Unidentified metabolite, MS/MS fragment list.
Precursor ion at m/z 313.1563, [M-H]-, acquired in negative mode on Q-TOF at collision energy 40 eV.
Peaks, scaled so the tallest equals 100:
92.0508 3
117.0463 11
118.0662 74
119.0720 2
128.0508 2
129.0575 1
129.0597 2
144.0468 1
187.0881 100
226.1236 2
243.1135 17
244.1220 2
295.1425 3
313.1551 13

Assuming [M-H]-, subtracting the adduct gives 313.1563 + 1.0073 = 314.1636 Da for the neutral.
My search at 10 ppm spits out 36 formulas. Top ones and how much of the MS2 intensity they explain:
C18H22N2O3 +1.7 ppm, 100%
C12H23N6O2P +5.0 ppm, 99%
C11H19FN8O2 +6.6 ppm, 99%
Final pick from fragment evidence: C18H22N2O3, at +1.7 ppm, RDBE 9.
Explaining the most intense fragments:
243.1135 C14H15N2O2-, loss of C4H6O
187.0881 C11H11N2O-, loss of C7H10O2
118.0662 C8H8N-, loss of C10H13NO3
92.0508 C6H6N-, loss of C12H15NO3
Candidate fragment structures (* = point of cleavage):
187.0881 *Nc1ccc(-c2nc(C)c(C)o2)cc1
92.0508 *Nc1ccc(*)cc1
Compound: Cc1nc(-c2ccc(NC(=O)C3CCC(O)CC3)cc2)oc1C; Formula: C18H22N2O3
